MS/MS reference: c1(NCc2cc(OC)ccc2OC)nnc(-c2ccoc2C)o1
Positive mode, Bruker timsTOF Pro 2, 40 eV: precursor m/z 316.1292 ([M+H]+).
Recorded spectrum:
strong (>30%): 121.065 151.076
medium (5-30%): 77.039 91.055 123.081
weak (<5%): 106.042 108.057
CCS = 175.6
